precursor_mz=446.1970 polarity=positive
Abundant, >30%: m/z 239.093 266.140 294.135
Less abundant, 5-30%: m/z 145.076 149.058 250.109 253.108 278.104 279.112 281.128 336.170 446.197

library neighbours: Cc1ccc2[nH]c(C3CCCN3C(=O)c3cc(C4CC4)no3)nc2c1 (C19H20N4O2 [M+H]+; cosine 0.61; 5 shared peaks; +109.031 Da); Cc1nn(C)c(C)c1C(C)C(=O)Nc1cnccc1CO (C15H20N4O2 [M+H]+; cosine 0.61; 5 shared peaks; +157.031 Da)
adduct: [M+H]+
formula: C20H27N7O3S
fragments: 294.135 C16H16N5O+, 266.140 C15H16N5+, 239.093 C13H11N4O+
name: Cerdulatinib
smiles: CCS(=O)(=O)N1CCN(c2ccc(Nc3ncc(C(N)=O)c(NC4CC4)n3)cc2)CC1
instrument: Orbitrap ID-X, MSn scans merged into one pseudo-MS2
collision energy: stepped or merged NCE 20/40/45/60
